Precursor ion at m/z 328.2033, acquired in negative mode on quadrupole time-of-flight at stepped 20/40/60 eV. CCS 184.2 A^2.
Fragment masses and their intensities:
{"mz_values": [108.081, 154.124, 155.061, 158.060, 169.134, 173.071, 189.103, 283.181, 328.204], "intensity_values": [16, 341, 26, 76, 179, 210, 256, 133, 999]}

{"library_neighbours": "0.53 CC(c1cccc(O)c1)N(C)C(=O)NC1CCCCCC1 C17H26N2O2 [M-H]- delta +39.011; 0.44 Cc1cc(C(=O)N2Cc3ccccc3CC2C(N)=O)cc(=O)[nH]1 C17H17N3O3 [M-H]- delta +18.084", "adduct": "[M-H]-", "candidate_formulas": "C19H27N3O2 (+0.8 ppm), C9H25F2N9O2 (+2.0 ppm), C14H28ClN7 (+3.4 ppm), C12H24FN9O (+5.4 ppm), C13H29F2N3O4 (-6.2 ppm); 19 CHNOPSFCl formulas within 10 ppm", "formula": "C19H27N3O2", "fragments": "283.181 C18H23N2O-; 189.103 C11H13N2O-; 173.071 C10H9N2O-; 169.134 C9H17N2O-; 158.060 C10H8NO-; 154.124 C9H16NO-", "neutral_losses": "CH3NO (formamide (or NH3 + CO)) to 283.181", "smiles": "NC(=O)C1Cc2ccccc2CN1CC(=O)NCC1CCCCC1", "name": "2-{[(cyclohexylmethyl)carbamoyl]methyl}-1,2,3,4-tetrahydroisoquinoline-3-carboxamide"}
